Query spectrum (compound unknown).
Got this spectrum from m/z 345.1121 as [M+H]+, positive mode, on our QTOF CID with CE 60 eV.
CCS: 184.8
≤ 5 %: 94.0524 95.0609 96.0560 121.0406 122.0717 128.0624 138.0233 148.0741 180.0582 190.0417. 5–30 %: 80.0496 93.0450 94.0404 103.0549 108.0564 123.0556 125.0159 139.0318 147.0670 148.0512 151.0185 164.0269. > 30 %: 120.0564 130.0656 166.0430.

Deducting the [M+H]+ adduct from the precursor gives 345.1121 - 1.0073 = 344.1048 Da.
formula_candidates=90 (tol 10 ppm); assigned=C17H17ClN4O2; error=+2.4 ppm; rdbe=11
Formulas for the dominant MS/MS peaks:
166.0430 C9H9ClN+, loss of C8H9N3O2
164.0269 C9H7ClN+, loss of C8H11N3O2
130.0656 C9H8N+, loss of C8H10ClN3O2
125.0159 C7H6Cl+, loss of C10H12N4O2; chlorobenzyl
120.0564 C6H6N3+, loss of C11H12ClNO2
The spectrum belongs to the C17H17ClN4O2 compound O=c1cc(CN2CCOC(c3ccc(Cl)cc3)C2)[nH]c2ccnn12.
